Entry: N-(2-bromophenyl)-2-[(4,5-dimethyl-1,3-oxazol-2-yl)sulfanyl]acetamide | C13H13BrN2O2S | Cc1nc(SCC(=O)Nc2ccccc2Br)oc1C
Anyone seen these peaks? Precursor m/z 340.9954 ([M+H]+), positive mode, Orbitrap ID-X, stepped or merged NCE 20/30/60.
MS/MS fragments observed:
#m/z	rel. int.
170.0271	1.000
142.0320	0.406
82.0648	0.311
55.0539	0.211
340.9954	0.172
100.0211	0.121
128.0161	0.095
42.0336	0.039
54.0335	0.028
160.0426	0.027
58.9947	0.024
98.0596	0.023
